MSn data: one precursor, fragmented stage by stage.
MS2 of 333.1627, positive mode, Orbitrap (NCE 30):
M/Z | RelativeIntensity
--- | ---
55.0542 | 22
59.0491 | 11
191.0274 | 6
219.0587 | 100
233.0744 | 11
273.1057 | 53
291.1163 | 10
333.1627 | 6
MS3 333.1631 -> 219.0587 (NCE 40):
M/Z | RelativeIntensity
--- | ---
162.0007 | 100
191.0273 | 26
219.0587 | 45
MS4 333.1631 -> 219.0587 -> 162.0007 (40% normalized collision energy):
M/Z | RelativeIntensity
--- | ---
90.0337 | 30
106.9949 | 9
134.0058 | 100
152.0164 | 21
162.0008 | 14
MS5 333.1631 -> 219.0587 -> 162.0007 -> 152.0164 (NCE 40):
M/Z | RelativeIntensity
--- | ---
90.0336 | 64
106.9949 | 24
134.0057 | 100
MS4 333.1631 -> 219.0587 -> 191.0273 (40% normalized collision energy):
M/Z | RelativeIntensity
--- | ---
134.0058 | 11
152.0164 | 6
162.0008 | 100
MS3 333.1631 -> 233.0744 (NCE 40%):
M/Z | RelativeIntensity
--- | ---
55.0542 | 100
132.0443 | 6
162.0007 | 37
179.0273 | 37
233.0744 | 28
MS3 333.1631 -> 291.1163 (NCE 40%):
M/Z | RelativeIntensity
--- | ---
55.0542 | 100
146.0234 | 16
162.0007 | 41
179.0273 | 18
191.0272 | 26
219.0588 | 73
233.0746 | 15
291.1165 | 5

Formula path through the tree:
C18H25N2O2S+ -(C7H14O)-> C11H11N2OS+ -(C3H7N)-> C8H4NOS+
C18H25N2O2S+ -(C7H14O)-> C11H11N2OS+ -(C2H4)-> C9H7N2OS+
C18H25N2O2S+ -(C6H12O)-> C12H13N2OS+
C18H25N2O2S+ -(C3H6)-> C15H19N2O2S+
adduct	[M+H]+
formula	C18H24N2O2S
smiles	CC(C)OCCCn1c(SCC2CC2)nc2ccccc2c1=O
